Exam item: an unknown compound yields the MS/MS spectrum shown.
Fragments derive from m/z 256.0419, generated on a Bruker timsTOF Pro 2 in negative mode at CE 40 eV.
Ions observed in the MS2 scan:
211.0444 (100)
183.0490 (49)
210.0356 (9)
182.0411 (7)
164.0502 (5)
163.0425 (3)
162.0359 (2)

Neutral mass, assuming [M-H]-: 256.0419 + 1.0073 = 257.0492 Da.
Neutral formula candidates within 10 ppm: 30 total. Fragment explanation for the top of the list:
C14H8FNO3 +1.4 ppm, 100%
C11H9F2NO4 -3.1 ppm, 100%
C6H15N3O4S2 -4.8 ppm, 100%
C8H10F3NO5 -7.5 ppm, 100%
C9H11N3O4S +8.4 ppm, 100%
Equally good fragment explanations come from C14H8FNO3 and C11H9F2NO4. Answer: C14H8FNO3, with +1.4 ppm error and RDBE 11.
Fragment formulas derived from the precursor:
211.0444 C13H6FNO-, loss of CHO2
210.0356 C13H5FNO-, loss of formic acid (or H2O + CO) (CH2O2)
183.0490 C12H6FN-, loss of C2HO3
182.0411 C12H5FN-, loss of C2H2O3
164.0502 C12H6N-, loss of C2HFO3
163.0425 C12H5N-, loss of C2H2FO3
Confirmed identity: 3-(4-fluorophenyl)-2,1-benzoxazole-5-carboxylic acid, C14H8FNO3, O=C(O)c1ccc2noc(-c3ccc(F)cc3)c2c1
